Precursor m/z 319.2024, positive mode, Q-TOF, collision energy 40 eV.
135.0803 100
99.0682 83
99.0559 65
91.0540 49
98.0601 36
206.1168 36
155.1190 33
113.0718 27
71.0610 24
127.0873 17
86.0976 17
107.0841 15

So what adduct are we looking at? [M+H]+
What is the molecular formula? C18H26N2O3
Assign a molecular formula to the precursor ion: C18H27N2O3+
Interpreted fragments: 135.0803 C9H11O+, 99.0682 C5H9NO+, 99.0559 C4H7N2O+
Calculate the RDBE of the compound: 7
Connectivity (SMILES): C(C)(Oc1cccc(C)c1)C(=O)N1CCNC(=O)C1CCCC
